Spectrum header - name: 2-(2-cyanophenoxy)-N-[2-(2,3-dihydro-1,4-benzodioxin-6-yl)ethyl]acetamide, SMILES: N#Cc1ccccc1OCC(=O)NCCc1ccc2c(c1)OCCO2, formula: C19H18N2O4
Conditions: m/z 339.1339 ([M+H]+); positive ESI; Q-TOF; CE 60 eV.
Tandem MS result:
91.0546 100
125.0156 22
163.0758 16
119.0496 15
107.0496 13
127.0127 10
120.0569 9
77.0384 7
65.0387 7
115.0545 6
79.0542 6
117.0699 5
CCS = 177.4
